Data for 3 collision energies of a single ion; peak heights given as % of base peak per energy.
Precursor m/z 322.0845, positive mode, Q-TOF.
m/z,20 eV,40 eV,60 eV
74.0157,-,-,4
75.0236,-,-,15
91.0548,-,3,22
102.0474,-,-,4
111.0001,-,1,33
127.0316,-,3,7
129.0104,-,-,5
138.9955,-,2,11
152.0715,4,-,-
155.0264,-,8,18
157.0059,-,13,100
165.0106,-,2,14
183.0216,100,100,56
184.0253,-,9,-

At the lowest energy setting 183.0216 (C9H8ClO2+) is the base peak; at the highest, 157.0059 (C7H6ClO2+) is.
Adduct	[M+H]+
Fragments	183.0216 C9H8ClO2+, 165.0106 C9H6ClO+, 157.0059 C7H6ClO2+, 155.0264 C8H8ClO+, 138.9955 C7H4ClO+, 111.0001 C6H4Cl+, 91.0548 C7H7+, 75.0236 C6H3+
Formula	C16H16ClNO4
Smiles	O=C1CC2(CCC2)C(=O)N1Cc1cc2c(cc1Cl)OCCO2
